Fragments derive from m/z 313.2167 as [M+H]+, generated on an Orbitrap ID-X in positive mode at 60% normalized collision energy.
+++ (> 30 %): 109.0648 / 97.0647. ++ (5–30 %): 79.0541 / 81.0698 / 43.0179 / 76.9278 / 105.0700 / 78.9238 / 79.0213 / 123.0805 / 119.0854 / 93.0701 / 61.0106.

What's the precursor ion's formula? C21H29O2+
Which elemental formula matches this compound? C21H28O2
Suggested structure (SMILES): CC(=O)C1=CCC2C3CCC4=CC(=O)CCC4(C)C3CCC12C
Record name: 16-Dehydroprogesterone
